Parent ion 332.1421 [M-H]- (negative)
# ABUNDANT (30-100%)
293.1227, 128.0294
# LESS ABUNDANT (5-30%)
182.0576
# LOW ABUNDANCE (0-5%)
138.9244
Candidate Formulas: C10H26ClFN5O2P (-0.9 ppm), C17H20FN3O3 (+1.5 ppm), C15H17F2N7 (-5.9 ppm), C17H20F5N (-6.6 ppm); 46 CHNOPSFCl formulas within 10 ppm
Formula: C17H20FN3O3
Precursor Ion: C17H19FN3O3-
Groups: amide, benzene ring, imidazole, aryl fluoride
Smiles: Cc1ccc(F)c(OCC(=O)NC2(c3nc(C)c[nH]3)CCOC2)c1
Instrument: Bruker timsTOF Pro 2
Collision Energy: 20/40/60 eV combined
Ccs: 195.6
